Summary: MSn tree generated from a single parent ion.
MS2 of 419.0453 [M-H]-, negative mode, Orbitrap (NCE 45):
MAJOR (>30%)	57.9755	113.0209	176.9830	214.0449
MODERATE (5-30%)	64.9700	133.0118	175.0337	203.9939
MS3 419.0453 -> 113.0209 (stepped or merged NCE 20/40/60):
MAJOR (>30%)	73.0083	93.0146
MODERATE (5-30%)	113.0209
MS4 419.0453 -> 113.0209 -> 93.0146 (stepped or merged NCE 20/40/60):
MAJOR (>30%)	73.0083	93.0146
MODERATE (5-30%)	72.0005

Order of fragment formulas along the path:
C18H13F2N4O2S2- -(C12H10N4O2S2)-> C6H3F2- -(FH)-> C6H2F-
Q: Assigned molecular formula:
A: C18H14F2N4O2S2
Q: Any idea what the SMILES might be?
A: Cc1nn2c(CNS(=O)(=O)c3cc(F)cc(F)c3)c(-c3ccccc3)nc2s1
Q: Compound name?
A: 3,5-DIFLUORO-N-({2-METHYL-6-PHENYLIMIDAZO[2,1-B][1,3,4]THIADIAZOL-5-YL}METHYL)BENZENE-1-SULFONAMIDE
